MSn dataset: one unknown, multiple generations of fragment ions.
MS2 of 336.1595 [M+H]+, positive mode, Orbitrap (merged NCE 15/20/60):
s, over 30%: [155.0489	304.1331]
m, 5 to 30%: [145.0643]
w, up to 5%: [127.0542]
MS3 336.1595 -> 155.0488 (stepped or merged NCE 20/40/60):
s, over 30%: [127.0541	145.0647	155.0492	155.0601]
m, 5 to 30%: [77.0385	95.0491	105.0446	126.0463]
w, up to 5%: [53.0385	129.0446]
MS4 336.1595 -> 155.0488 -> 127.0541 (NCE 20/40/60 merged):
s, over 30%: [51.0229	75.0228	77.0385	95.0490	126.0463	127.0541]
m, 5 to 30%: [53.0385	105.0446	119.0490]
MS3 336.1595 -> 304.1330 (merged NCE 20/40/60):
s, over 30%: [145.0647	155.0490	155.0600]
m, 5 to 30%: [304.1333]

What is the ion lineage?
C21H22NO3+ -(C10H15NO2)-> C11H7O+ -(CO)-> C10H7+
C21H22NO3+ -(CH4O)-> C20H18NO2+
FORMULA	C21H21NO3
SMILES	COc1cccc(C(CNC(=O)c2cccc3ccccc23)OC)c1
